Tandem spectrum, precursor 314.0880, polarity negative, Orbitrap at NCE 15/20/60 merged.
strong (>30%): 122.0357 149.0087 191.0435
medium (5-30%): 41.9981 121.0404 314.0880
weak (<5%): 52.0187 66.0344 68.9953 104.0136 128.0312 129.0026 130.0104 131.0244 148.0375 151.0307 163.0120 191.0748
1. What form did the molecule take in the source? [M-H]-
2. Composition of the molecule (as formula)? C12H12F3N5O2
3. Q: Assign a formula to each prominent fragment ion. 191.0435 C7H6F3N2O-, 122.0357 C5H4N3O-, 121.0404 C6H5N2O-, 68.9953 CF3-, 41.9981 CNO-
4. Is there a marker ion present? 41.9981 = cyanate
5. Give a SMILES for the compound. Cc1cc(NC(=O)C(C)n2nc(C(F)(F)F)ccc2=O)n[nH]1
